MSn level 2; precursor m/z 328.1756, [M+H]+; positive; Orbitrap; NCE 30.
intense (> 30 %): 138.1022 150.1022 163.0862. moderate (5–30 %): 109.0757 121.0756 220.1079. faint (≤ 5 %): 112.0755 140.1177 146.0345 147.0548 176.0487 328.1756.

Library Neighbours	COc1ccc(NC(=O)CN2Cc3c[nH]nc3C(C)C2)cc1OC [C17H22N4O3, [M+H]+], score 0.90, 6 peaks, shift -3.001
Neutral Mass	327.1695
Candidate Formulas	C12H21F4N5O (+0.3 ppm), C9H25N7O4S (-1.7 ppm), C17H29NOS2 (-2.2 ppm), C17H21N5O2 (-3.7 ppm), C17H26FNO2S (+4.6 ppm); 15 CHNOPSFCl formulas within 5 ppm
Formula	C17H21N5O2
Smiles	CC(=O)Nc1cccc(NC(=O)CN2Cc3cn[nH]c3C(C)C2)c1
